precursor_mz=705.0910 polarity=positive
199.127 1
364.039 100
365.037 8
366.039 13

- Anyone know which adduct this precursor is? [2M+Na]+
- Give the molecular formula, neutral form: C13H15N3O4S2
- Instrument: Bruker timsTOF Pro 2
- CE: 40 eV
- Collision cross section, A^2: 244.1
